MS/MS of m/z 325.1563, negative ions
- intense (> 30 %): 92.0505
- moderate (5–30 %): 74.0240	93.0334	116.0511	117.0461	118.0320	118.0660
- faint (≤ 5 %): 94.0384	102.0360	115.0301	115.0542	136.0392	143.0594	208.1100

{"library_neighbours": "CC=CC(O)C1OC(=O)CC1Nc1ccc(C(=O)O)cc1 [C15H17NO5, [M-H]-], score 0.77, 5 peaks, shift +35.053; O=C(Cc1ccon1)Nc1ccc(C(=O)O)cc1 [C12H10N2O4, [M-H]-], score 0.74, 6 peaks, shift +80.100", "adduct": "[M-H]-", "formula": "C19H22N2O3", "smiles": "CC(CCc1ccccc1)NC(=O)COc1ccccc1C(N)=O", "instrument": "Bruker timsTOF Pro 2", "collision_energy": "60 eV", "ccs": "180.8"}
